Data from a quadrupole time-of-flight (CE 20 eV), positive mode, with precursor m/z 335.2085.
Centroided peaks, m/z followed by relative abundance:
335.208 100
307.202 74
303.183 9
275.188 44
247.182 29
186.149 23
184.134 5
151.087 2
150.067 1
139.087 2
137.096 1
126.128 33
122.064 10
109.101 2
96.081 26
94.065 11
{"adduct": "[M+H]+", "candidate_formulas": "C17H26N4O3 (+2.2 ppm), C16H30O7 (+6.2 ppm), C10H23FN10O2 (+6.8 ppm), C14H27F5N2O (-9.4 ppm); 20 CHNOPSFCl formulas within 10 ppm", "formula": "C17H26N4O3", "rdbe": "7", "smiles": "COC(=O)C(CC1CCCCC1)NC(=O)C1CCc2[nH]nnc2C1"}
